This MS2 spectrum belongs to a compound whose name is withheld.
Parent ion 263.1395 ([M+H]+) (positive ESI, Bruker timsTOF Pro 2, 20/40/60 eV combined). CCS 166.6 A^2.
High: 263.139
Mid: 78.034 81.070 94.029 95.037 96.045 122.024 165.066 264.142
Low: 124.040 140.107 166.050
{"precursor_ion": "C14H19N2O3+", "formula": "C14H18N2O3", "rdbe": "7", "smiles": "O=C(c1cc[nH]c(=O)c1)N1CCOC2CCCCC21"}
